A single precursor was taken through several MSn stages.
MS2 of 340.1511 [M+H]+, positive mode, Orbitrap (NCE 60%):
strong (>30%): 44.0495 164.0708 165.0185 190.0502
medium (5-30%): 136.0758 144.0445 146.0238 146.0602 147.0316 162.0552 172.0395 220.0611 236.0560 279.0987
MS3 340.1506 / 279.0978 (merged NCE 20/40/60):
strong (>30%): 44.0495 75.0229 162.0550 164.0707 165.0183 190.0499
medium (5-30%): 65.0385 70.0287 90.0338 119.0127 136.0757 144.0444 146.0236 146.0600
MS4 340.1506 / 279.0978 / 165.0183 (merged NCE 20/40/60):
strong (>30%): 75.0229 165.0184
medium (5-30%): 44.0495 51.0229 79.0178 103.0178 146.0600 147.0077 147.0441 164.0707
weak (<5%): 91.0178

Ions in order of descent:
C15H22N3O6+, minus C2H7NO gives C13H15N2O5+
{"formula": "C15H21N3O6", "class": "Benzenoids > Benzene and substituted derivatives > Benzoic acids and derivatives", "name": "LM 22A4", "smiles": "O=C(NCCO)c1cc(C(=O)NCCO)cc(C(=O)NCCO)c1"}
